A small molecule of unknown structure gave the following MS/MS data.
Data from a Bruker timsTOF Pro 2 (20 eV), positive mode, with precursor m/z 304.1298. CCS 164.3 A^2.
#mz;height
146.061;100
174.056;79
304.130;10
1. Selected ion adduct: [M+H]+
2. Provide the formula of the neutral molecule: C15H17N3O4
3. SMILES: NC(=O)C1CN(C(=O)CN2Cc3ccccc3C2=O)CCO1
